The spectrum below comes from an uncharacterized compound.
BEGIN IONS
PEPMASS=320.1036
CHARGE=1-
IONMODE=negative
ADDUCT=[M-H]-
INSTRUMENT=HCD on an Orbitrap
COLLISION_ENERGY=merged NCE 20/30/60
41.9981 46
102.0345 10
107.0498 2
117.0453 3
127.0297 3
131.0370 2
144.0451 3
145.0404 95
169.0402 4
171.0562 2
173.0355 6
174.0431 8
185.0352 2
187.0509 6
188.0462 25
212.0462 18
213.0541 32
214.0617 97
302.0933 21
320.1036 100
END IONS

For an [M-H]- ion, the uncharged species has mass 320.1036 + 1.0073 = 321.1109 Da.
5 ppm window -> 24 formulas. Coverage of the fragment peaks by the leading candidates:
C18H15N3O3 -1.4 ppm, 100%
C9H17FN7O3P -1.8 ppm, 99%
C11H15N9OS -3.6 ppm, 100%
Fragment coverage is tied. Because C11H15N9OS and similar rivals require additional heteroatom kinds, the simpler C18H15N3O3 is chosen (-1.4 ppm; RDBE 13).
Sub-formulas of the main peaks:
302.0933 C18H12N3O2-, loss of water (H2O)
214.0617 C11H8N3O2-, loss of C7H6O
213.0541 C11H7N3O2-, loss of C7H7O
212.0462 C11H6N3O2-, loss of C7H8O
188.0462 C9H6N3O2-, loss of C9H8O
145.0404 C8H5N2O-, loss of C10H9NO2
41.9981 CNO-, loss of C17H14N2O2; cyanate
These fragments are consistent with N-(3,4-dihydro-2H-1-benzopyran-3-yl)-4-oxo-3,4-dihydrophthalazine-1-carboxamide, C18H15N3O3 (O=C(NC1COc2ccccc2C1)c1n[nH]c(=O)c2ccccc12).
Record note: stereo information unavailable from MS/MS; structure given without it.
